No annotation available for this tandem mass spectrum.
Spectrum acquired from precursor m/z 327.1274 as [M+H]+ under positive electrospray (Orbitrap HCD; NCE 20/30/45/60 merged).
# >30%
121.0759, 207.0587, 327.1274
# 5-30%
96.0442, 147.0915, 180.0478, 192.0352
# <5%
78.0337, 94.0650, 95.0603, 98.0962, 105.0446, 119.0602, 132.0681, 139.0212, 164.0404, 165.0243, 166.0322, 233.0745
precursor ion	C17H19N4OS+
fragments	207.0587 C10H11N2OS+, 192.0352 C9H8N2OS+, 164.0404 C8H8N2S+, 147.0915 C9H11N2+, 132.0681 C8H8N2+, 121.0759 C7H9N2+, 119.0602 C7H7N2+, 78.0337 C5H4N+
formula	C17H18N4OS
groups	methoxy; aniline nitrogen; benzene ring; pyridine; piperazine; thiazole
smiles	c1cc2sc(N3CCN(c4ccccn4)CC3)nc2cc1OC
